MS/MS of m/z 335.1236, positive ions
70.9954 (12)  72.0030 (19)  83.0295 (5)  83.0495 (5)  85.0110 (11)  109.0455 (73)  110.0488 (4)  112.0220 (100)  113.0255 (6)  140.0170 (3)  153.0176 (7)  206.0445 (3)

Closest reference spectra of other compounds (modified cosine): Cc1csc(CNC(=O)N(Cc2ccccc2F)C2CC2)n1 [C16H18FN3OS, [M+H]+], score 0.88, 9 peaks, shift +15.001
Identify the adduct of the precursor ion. [M+H]+
Mass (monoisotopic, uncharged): 334.1151
Which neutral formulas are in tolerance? C14H20F2N2O3S (+0.2 ppm), C14H18ClF3N4 (-2.6 ppm), C17H19FN2O2S (+3.6 ppm), C19H17F3O2 (-5.2 ppm), C12H19F5N2OS (+7.5 ppm); 77 CHNOPSFCl formulas within 10 ppm
Proposed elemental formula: C17H19FN2O2S
If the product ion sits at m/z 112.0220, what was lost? C12H14FNO2
Key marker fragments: 109.0455 = fluorobenzyl
Any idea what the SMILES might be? Cc1nc(Cc2ccc(F)cc2)sc1C(=O)NCC1CCOC1
Name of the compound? 2-[(4-fluorophenyl)methyl]-4-methyl-N-[(oxolan-3-yl)methyl]-1,3-thiazole-5-carboxamide
Instrument: Bruker timsTOF Pro 2
CE: 60 eV
